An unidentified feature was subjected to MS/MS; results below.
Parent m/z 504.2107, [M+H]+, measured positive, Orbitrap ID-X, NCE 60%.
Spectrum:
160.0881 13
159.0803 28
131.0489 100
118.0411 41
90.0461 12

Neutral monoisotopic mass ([M+H]+): 504.2107 - 1.0073 = 503.2034 Da
Formula: C26H28F3N3O4, +0.5 ppm, RDBE 13 (one of 140 candidates at 5 ppm).
Main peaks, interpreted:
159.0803 C11H11O+, loss of C15H18F3N3O3
131.0489 C9H7O+, loss of C17H22F3N3O3
Structural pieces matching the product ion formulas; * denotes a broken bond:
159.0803 *C(=O)c1ccc(C(*)CCC)cc1
Verdict: glucagon receptor antagonists-4, formula C26H28F3N3O4, SMILES c1(C(=O)NCCC(=O)O)ccc(C(CCC)Oc2cc(C)c(-n3cc(C(F)(F)F)cn3)c(C)c2)cc1.
Spatial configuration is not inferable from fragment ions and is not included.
